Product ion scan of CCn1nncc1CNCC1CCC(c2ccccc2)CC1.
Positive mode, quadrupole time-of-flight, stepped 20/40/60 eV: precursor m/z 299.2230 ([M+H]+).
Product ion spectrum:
70.041:327[C2H4N3+] 82.041:244[C3H4N3+] 91.055:700[C7H7+] 98.072:716[C4H8N3+] 110.072:321[C5H8N3+] 202.159:999[C14H20N+] 271.217:724 299.224:865[C18H27N4+]
Ion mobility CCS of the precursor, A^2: 188.4
